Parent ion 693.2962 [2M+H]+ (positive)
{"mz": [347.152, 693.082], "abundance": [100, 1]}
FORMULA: C17H19FN4O3
INSTRUMENT: Bruker timsTOF Pro 2
COLLISION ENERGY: 20 eV
CCS: 239.1
